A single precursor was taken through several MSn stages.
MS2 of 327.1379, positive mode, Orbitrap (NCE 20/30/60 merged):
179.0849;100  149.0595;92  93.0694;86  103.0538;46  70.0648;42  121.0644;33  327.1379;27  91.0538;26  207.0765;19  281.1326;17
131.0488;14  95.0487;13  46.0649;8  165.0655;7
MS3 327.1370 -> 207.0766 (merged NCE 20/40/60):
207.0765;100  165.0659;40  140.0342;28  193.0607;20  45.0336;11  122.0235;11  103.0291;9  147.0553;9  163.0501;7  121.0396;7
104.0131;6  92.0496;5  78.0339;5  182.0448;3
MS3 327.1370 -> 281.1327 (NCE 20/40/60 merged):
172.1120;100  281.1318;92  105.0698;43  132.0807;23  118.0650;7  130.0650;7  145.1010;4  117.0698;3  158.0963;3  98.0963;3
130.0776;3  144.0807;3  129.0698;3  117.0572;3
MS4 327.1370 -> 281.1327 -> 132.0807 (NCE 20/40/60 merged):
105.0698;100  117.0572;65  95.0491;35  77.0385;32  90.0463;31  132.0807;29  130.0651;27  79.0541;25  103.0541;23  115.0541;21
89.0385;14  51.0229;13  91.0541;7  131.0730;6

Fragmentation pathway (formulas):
C15H23N2O4S+ -(CH2O2)-> C14H21N2O2S+ -(C5H11NO2S)-> C9H10N+
1. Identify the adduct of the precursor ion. [M+H]+
2. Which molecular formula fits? C15H22N2O4S
3. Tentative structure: N(CC)S(=O)(=O)C1CCN(C(C(=O)O)c2ccccc2C)C1
